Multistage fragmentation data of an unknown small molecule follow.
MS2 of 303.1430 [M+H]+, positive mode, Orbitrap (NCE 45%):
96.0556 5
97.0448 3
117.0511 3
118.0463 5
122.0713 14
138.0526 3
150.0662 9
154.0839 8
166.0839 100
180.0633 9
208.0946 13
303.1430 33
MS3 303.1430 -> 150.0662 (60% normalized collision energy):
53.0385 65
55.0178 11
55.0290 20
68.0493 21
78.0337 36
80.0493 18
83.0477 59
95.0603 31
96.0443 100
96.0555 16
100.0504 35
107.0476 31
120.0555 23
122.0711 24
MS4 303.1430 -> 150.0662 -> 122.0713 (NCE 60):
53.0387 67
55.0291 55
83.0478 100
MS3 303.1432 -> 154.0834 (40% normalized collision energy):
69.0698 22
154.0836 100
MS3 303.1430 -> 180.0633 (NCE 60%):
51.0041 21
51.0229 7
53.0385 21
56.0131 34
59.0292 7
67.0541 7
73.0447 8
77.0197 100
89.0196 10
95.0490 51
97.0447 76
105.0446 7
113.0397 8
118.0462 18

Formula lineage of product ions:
C13H18F3N4O+ -(C6H10F3N)-> C7H8N3O+ -(CO)-> C6H8N3+
C13H18F3N4O+ -(C7H7N3O)-> C6H11F3N+
C13H18F3N4O+ -(C6H9N3)-> C7H9F3NO+
Question: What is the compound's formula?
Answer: C13H17F3N4O
Question: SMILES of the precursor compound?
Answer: O=C(C1CCc2nncn2C1)N1CCC(C(F)(F)F)CC1
